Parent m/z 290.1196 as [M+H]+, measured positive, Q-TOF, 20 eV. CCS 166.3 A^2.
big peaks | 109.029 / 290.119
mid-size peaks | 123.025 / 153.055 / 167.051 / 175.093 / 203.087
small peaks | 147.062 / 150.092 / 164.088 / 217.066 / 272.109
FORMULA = C16H16FNO3
SMILES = Cc1occc1C(=O)N1CCOC(c2ccc(F)cc2)C1
NAME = 2-(4-fluorophenyl)-4-(2-methylfuran-3-carbonyl)morpholine
